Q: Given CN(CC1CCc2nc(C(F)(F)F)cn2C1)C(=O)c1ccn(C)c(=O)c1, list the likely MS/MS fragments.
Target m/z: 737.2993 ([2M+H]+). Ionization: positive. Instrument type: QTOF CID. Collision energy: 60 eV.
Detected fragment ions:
peaks = [
    (329.1412, 100),
    (163.0666, 8)
]
CCS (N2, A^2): 246.5
